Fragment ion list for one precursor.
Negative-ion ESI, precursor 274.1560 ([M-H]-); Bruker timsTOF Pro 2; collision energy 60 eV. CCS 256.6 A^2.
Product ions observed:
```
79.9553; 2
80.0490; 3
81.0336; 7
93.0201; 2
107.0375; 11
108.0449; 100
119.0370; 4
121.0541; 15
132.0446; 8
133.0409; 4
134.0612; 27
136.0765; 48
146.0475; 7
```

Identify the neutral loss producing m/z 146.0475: C7H14NO. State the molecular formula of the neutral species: C15H21N3O2. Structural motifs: amide; phenol; primary amine; pyridine. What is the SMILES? CCc1nc(O)c(C(=O)NC2CC3(C2)CC3N)cc1C.
